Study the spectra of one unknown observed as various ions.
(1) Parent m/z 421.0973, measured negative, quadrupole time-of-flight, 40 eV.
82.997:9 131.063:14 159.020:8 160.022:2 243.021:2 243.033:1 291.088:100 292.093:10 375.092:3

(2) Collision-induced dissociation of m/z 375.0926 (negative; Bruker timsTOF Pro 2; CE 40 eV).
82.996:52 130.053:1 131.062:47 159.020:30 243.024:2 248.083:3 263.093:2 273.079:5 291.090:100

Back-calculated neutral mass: 376.0991 from 421.0973 as [M+HCOO]-; 376.0999 from 375.0926 as [M-H]-.
1. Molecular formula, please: C20H16N4O2S
2. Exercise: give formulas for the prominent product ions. from the [M+HCOO]- precursor, 291.088 C16H11N4O2-, 131.063 C8H7N2-, 82.997 C4H3S-
3. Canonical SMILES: Cc1ccn2cc(C(=O)Nc3cccc(NC(=O)c4cccs4)c3)nc2c1
